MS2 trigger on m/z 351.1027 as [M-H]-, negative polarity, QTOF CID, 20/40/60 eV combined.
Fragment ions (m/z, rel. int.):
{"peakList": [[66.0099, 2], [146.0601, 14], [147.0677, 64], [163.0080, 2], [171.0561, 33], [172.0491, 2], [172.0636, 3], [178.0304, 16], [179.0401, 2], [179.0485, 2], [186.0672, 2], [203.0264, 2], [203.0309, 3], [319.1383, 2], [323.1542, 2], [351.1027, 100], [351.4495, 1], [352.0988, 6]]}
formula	C17H16N6OS
smiles	Cc1cc(C)n2nc(SC(C)c3nc4ccccc4c(=O)[nH]3)nc2n1
name	2-[1-({5,7-dimethyl-[1,2,4]triazolo[1,5-a]pyrimidin-2-yl}sulfanyl)ethyl]-3,4-dihydroquinazolin-4-one
